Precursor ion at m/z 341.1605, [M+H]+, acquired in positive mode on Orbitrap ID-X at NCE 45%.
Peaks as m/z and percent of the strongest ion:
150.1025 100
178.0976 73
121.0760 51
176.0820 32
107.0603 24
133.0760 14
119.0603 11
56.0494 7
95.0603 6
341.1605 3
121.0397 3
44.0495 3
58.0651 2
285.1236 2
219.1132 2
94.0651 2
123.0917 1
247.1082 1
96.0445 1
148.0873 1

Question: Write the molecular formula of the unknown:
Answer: C18H20N4O3
Question: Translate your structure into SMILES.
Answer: CCOc1ccc(NC(=O)N2CCN(c3cccnc3)C(=O)C2)cc1
